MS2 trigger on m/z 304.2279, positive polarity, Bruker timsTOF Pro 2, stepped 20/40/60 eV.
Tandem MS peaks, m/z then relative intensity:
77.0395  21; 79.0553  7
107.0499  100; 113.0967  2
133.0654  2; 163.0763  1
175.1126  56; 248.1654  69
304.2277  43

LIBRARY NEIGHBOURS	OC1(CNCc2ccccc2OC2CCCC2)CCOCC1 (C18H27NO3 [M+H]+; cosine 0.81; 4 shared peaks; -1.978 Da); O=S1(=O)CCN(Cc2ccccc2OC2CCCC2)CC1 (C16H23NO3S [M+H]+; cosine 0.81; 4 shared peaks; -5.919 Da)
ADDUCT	[M+H]+
CANDIDATE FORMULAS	C12H29N7S (+0.4 ppm), C19H29NO2 (+2.6 ppm), C14H30ClN5 (+5.4 ppm), C14H27F2N5 (-9.3 ppm); 7 CHNOPSFCl formulas within 10 ppm
FORMULA	C19H29NO2
SMILES	CC1(C)CC(NCc2cccc(OC3CCCC3)c2)CCO1
